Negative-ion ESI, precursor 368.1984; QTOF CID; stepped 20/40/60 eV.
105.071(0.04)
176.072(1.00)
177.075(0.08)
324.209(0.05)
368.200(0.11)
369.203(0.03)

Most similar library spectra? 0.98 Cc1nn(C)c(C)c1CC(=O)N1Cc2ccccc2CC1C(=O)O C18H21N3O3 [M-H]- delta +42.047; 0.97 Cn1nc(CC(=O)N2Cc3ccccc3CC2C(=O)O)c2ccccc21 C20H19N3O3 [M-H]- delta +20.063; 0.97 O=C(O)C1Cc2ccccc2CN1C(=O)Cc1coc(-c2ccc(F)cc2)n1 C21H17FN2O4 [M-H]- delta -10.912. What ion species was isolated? [M-H]-. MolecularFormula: C21H27N3O3. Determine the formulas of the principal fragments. 324.209 C20H26N3O-, 176.072 C10H10NO2-, 105.071 C8H9-. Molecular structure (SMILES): Cc1nn(CC(C)C)c(C)c1CC(=O)N1Cc2ccccc2CC1C(=O)O. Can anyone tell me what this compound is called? 2-{2-[3,5-dimethyl-1-(2-methylpropyl)-1H-pyrazol-4-yl]acetyl}-1,2,3,4-tetrahydroisoquinoline-3-carboxylic acid.
